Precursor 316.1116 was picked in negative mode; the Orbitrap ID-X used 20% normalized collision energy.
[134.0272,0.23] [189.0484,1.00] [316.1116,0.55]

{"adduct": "[M-H]-", "neutral_mass": "317.1198", "formula": "C16H19N3O2S", "groups": "alcohol, urea, pyridine, pyrrolidine, thiophene", "smiles": "Cc1ccc(-c2ncccc2NC(=O)N2CCCC2CO)s1"}
